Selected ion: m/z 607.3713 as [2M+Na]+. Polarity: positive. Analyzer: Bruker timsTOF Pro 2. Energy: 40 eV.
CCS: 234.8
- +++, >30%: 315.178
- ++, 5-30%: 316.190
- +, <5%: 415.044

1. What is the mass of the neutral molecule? 292.1899
2. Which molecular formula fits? C15H24N4O2
3. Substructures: amide; lactam; pyrazole
4. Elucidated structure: c1c(C)nn(CC(C)CNC(=O)C2CCC(=O)NC2)c1C
5. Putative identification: N-[3-(3,5-dimethyl-1H-pyrazol-1-yl)-2-methylpropyl]-6-oxopiperidine-3-carboxamide
